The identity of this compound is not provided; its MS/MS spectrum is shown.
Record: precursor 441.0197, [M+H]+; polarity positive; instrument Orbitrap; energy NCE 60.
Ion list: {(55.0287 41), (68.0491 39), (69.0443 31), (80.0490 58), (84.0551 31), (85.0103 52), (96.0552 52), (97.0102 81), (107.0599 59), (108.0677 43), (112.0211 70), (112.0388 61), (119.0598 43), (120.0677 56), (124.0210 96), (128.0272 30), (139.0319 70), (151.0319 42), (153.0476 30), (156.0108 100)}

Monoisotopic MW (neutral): 440.0144
Formula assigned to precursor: C13H13N8O4S3+
Which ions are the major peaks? 156.0108 C6H6NO2S+; 112.0211 C5H6NS+; 85.0103 C4H5S+; 69.0443 C3H5N2+; 55.0287 C2H3N2+
Label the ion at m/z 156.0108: C6H6NO2S+
The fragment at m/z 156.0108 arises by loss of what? C7H7N7O2S2
Formula: C13H12N8O4S3
Unsaturation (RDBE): 12
Assigned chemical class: Lactams / Beta lactams
Structural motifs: carboxylic acid; amide; lactam; thioether
Give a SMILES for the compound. O=C(Cn1cnnn1)NC1C(=O)N2C(C(=O)O)=C(CSc3nncs3)CSC12
Structure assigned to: Ceftezole
